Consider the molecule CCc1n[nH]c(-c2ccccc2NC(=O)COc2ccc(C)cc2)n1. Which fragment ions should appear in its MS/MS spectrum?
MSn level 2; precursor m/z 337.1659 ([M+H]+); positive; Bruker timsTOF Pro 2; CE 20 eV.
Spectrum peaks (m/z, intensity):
**Strong (>30%)** 201.114 [C11H13N4+] / 337.167 [C19H21N4O2+]
**Medium (5-30%)** 121.066 [C8H9O+] / 189.114 [C10H13N4+] / 212.106 [C14H14NO+] / 309.171 [C18H21N4O+] / 319.156 [C19H19N4O+]
**Weak (<5%)** 188.107 / 211.098 [C12H11N4+] / 229.109 [C12H13N4O+] / 230.116
Collision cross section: 184.7
